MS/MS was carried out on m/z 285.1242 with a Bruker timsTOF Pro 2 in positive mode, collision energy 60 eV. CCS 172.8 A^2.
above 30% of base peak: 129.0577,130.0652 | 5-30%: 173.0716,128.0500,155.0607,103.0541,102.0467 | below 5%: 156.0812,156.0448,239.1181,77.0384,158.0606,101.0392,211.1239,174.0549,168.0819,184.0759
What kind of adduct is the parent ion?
[M+H]+
What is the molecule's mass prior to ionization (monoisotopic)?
284.1161
Candidate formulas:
C7H18FN6O3P (+2.5 ppm), C14H21O4P (-2.9 ppm), C16H16N2O3 (+2.9 ppm), C11H16F4N2O2 (+7.5 ppm), C11H22F2N2S2 (-8.2 ppm); 31 CHNOPSFCl formulas within 10 ppm
Formula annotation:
C16H16N2O3
Major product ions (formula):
173.0716 C10H9N2O+, 130.0652 C9H8N+, 129.0577 C9H7N+
Is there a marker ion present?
77.0384 = phenyl
Structure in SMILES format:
O=C(NC1(C(=O)O)CCCC1)c1ccc2ncccc2c1
What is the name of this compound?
1-(quinoline-6-amido)cyclopentane-1-carboxylic acid
